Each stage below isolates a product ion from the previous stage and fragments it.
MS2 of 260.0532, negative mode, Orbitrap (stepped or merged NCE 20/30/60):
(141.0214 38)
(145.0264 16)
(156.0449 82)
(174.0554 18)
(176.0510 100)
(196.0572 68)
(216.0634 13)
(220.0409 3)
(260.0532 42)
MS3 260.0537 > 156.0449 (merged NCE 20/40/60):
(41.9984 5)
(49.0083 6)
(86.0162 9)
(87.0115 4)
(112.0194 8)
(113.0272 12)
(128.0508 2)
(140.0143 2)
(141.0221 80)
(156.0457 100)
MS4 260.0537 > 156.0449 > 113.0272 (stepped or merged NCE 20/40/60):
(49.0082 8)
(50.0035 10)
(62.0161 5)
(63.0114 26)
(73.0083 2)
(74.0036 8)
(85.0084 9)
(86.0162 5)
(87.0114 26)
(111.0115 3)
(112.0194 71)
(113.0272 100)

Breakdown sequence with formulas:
C11H9F3NO3- -(CH3F3O2)-> C10H6NO- -(C2H3O)-> C8H3N-
Adduct: [M-H]-
Formula: C11H10F3NO3
Smiles: CN(CC(=O)O)C(=O)c1cccc(C(F)(F)F)c1
